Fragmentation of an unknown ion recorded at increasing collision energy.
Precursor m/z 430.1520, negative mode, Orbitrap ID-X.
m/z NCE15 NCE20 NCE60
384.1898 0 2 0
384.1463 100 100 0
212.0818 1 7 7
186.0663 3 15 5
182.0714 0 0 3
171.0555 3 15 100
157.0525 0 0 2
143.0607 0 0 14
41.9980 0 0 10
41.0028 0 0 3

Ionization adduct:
[M+HCOO]-
Which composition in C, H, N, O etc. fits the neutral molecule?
C22H19N5O2
Predicted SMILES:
O=C(NCCn1nc(-c2ccccc2)ccc1=O)c1cc(-c2ccccc2)n[nH]1
